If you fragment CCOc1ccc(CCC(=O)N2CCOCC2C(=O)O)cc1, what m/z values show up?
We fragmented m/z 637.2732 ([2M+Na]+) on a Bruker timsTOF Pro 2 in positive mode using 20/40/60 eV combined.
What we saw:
tall (30-100%): 330.1322 | medium (5-30%): 217.0844
